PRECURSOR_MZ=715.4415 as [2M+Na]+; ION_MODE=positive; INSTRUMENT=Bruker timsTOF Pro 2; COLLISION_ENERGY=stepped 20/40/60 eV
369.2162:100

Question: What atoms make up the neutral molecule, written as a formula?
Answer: C20H30N2O3
Question: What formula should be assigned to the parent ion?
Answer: C40H60N4NaO6+
